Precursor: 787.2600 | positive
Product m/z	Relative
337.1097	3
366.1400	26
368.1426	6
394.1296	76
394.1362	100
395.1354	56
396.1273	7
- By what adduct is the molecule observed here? [2M+H]+
- Exact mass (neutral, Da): 393.1259
- What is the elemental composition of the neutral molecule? C20H19N5O2S
- Proposed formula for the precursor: C40H39N10O4S2+
- Instrument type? Bruker timsTOF Pro 2
- CE: 40 eV
- Collision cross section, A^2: 284.7
